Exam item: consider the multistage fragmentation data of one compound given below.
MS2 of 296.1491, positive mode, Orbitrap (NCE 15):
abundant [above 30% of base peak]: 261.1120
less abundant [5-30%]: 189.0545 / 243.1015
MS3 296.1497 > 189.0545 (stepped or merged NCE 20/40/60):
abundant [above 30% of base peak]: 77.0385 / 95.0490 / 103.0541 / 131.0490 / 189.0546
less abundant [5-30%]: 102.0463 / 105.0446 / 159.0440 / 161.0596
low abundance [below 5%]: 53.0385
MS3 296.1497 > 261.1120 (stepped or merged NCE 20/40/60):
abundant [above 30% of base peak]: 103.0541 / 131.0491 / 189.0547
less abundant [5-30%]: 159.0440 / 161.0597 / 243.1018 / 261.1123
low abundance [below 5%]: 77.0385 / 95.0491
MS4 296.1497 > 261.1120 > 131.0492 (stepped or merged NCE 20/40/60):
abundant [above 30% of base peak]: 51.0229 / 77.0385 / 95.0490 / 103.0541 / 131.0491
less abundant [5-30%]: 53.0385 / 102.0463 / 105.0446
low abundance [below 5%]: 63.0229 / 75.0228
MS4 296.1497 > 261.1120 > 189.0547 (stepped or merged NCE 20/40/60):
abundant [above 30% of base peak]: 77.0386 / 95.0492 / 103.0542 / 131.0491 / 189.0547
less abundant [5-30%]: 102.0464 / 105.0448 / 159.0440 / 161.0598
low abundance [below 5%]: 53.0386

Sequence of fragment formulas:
C15H22NO5+ -(C4H13NO2)-> C11H9O3+
C15H22NO5+ -(H5NO)-> C15H17O4+ -(C6H10O3)-> C9H7O+
C15H22NO5+ -(H5NO)-> C15H17O4+ -(C4H8O)-> C11H9O3+
Determine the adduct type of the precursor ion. [M+NH4]+
Candidate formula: C15H18O5
Likely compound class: Phenylpropanoids and polyketides / Coumarins and derivatives
Name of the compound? Meranzin
Identify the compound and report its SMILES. c1cc(OC)c(CC(O)C(C)(C)O)c2oc(=O)ccc12
Where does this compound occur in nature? Murraya paniculata, Phebalium tuberculosum, Murraya gleniei, Phebalium filifolium, among others
